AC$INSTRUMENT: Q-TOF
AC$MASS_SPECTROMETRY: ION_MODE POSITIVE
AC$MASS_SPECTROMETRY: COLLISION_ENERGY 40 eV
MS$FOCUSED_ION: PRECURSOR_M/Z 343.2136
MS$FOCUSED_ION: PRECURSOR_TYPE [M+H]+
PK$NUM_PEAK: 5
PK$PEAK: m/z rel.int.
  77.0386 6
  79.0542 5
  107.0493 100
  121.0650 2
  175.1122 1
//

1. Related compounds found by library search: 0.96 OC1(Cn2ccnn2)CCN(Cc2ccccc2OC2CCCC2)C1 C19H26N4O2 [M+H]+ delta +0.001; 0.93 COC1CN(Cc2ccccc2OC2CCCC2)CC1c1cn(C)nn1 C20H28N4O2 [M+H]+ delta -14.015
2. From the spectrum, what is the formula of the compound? C19H26N4O2
3. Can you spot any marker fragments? 77.0386 = phenyl
4. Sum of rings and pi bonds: 9
5. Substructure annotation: methoxy; tertiary amine; benzene ring; pyrrolidine
6. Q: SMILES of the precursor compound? COC1CN(Cc2ccccc2OC2CCCC2)CC1c1c[nH]nn1
7. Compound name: 4-[(3S,4S)-1-{[2-(cyclopentyloxy)phenyl]methyl}-4-methoxypyrrolidin-3-yl]-1H-1,2,3-triazole
